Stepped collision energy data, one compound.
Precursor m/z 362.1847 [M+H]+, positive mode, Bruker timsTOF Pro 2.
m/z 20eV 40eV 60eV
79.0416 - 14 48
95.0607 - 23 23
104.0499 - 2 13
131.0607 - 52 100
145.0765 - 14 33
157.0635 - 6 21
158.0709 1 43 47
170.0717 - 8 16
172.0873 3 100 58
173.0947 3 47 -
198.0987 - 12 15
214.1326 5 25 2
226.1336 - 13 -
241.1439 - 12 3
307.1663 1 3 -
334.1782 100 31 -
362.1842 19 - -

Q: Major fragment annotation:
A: 241.1439 C14H17N4+, 226.1336 C14H16N3+, 214.1326 C13H16N3+, 173.0947 C10H11N3+, 172.0873 C10H10N3+, 170.0717 C10H8N3+, 158.0709 C9H8N3+, 157.0635 C9H7N3+
Q: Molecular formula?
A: C18H19N9
Q: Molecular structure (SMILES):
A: CC1(C)Cc2c(cnn2-c2ccncc2)CN(c2nccn3nnnc23)C1
